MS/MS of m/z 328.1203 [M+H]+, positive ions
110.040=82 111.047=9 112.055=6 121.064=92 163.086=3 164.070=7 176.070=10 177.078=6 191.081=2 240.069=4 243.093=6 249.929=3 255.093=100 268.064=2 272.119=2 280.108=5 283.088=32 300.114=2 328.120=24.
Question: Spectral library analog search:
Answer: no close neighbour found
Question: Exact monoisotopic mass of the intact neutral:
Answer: 327.1132
Question: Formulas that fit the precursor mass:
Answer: C16H14FN5O2 (-0.4 ppm), C8H16ClF2N9O (-1.3 ppm), C13H18ClF4N3 (+1.5 ppm), C15H21NO5S (-3.1 ppm), C10H20Cl2FN7 (-3.4 ppm); 24 CHNOPSFCl formulas within 5 ppm
Question: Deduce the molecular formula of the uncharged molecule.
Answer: C16H14FN5O2
Question: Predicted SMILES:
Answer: COc1cccc(CNC(=O)c2nnn(-c3ccc(F)cc3)n2)c1
Question: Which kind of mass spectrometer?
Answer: Orbitrap ID-X
Question: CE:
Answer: NCE 15
